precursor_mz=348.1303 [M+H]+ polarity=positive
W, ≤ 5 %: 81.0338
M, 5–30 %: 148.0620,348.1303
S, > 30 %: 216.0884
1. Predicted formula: C15H17N5O5
2. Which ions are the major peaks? 216.0884 C10H10N5O+; 148.0620 C6H6N5+
3. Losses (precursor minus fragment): C5H8O4 (an anhydropentose) to 216.0884
4. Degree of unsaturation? 10
5. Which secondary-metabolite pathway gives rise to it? Alkaloids; Pseudoalkaloids; Purine alkaloids
6. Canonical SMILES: OCC1OC(n2cnc3c(NCc4ccco4)ncnc32)C(O)C1O
7. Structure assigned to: Kinetin riboside
8. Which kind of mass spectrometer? Orbitrap ID-X
9. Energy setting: NCE 20
